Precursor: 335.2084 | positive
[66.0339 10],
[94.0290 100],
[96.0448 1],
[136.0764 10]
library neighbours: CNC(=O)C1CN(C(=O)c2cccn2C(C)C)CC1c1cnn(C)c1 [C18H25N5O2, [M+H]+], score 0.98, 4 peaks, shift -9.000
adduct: [M+H]+
formula: C17H26N4O3
fragments: 136.0764 C8H10NO+, 94.0290 C5H4NO+, 66.0339 C4H4N+
smiles: CC(C)n1cccc1C(=O)N1CCN(C2(C(N)=O)CCOC2)CC1
instrument: Bruker timsTOF Pro 2
collision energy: 60 eV
ccs: 183.0
